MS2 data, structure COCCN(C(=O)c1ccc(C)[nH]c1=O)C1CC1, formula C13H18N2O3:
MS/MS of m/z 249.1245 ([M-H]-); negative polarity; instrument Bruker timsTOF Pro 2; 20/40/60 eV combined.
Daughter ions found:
strong (>30%): 217.098 [C12H13N2O2-] 249.125 [C13H17N2O3-]
medium (5-30%): 107.038 [C6H5NO-] 108.045 [C6H6NO-] 134.025 [C7H4NO2-] 134.062 148.075 191.083 [C10H11N2O2-]
weak (<5%): 150.056 [C8H8NO2-]
CCS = 158.2
